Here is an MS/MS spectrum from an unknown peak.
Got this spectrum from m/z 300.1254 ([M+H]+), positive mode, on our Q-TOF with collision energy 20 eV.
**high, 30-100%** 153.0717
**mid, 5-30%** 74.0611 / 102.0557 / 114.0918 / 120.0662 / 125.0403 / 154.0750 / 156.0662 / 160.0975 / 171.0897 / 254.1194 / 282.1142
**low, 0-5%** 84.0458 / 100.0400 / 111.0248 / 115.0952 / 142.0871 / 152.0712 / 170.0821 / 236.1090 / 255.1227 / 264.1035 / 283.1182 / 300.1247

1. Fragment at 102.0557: C4H8NO2+
2. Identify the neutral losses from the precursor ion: H2O (water) to 282.1142, CH2O2 (formic acid (or H2O + CO)) to 254.1194
3. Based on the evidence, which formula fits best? C14H18FNO5
4. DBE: 6
5. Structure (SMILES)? CCC(Oc1ccccc1F)C(=O)NC(C(=O)O)C(C)O
6. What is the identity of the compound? (2S,3R)-2-[2-(2-fluorophenoxy)butanamido]-3-hydroxybutanoic acid
